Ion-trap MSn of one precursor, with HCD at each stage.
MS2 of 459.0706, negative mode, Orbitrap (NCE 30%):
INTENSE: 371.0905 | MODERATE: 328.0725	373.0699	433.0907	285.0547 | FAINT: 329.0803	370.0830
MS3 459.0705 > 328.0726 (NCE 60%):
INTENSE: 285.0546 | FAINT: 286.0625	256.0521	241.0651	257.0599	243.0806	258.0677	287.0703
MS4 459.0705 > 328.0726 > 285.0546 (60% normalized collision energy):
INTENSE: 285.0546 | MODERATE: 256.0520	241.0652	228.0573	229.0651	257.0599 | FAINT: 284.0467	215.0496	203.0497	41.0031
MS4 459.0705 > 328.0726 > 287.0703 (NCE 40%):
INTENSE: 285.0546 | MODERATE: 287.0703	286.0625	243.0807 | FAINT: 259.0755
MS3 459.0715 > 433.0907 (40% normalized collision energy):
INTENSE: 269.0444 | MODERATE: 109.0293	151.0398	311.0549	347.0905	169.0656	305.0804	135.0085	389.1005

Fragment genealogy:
C25H15O9- -(C4H3O5)-> C21H12O4- -(C2H3O)-> C19H9O3-
C25H15O9- -(C4H3O5)-> C21H12O4- -(C2HO)-> C19H11O3-
State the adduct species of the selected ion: [M-H]-
Neutral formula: C25H16O9
Structural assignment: O(C(C)=O)c1ccc2c(c1)Oc1cc(OC(C)=O)ccc1C21OC(=O)c2cc(C(=O)O)ccc21
Assigned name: 5-Carboxyfluorescein diacetate
